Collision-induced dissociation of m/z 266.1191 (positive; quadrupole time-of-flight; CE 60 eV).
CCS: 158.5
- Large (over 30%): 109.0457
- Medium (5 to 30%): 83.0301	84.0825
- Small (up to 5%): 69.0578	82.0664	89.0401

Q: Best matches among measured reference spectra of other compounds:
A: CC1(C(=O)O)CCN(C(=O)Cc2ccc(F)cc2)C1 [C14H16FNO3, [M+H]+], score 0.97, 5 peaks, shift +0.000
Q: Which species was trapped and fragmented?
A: [M+H]+
Q: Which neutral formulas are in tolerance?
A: C14H16FNO3 (+1.5 ppm), C7H13F2N7O2 (+7.3 ppm), C12H16ClN5 (+9.1 ppm); 17 CHNOPSFCl formulas within 10 ppm
Q: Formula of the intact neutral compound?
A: C14H16FNO3
Q: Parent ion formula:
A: C14H17FNO3+
Q: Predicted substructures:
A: carboxylic acid, amide, benzene ring, pyrrolidine, aryl fluoride
Q: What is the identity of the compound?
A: 1-[2-(3-fluorophenyl)acetyl]-3-methylpyrrolidine-3-carboxylic acid
Q: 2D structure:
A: CC1(C(=O)O)CCN(C(=O)Cc2cccc(F)c2)C1
